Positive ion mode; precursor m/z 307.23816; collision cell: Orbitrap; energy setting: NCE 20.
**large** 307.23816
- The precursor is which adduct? [M+H]+
- Neutral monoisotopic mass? 306.2307
- Which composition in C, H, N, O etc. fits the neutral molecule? C18H30N2O2
